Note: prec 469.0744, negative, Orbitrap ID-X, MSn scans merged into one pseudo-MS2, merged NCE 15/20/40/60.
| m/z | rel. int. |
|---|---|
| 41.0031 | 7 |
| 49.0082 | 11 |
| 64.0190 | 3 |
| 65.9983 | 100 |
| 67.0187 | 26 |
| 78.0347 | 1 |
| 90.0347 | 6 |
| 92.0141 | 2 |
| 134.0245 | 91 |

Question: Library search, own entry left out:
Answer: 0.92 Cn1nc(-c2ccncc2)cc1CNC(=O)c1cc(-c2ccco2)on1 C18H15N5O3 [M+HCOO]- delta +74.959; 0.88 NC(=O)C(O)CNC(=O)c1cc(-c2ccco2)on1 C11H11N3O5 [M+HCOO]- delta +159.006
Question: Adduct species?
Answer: [M-H]-
Question: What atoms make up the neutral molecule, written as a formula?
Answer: C20H12F6N4O3
Question: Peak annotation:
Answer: 134.0245 C7H4NO2-, 90.0347 C6H4N-, 67.0187 C4H3O-, 65.9983 C3NO-, 49.0082 C4H-
Question: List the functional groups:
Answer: amide; benzene ring; furan; pyrazole; trifluoromethyl
Question: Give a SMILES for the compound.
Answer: O=C(Nc1cnn(Cc2ccc(C(F)(F)F)cc2C(F)(F)F)c1)c1cc(-c2ccco2)on1
Question: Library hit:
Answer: Ceapin-A7
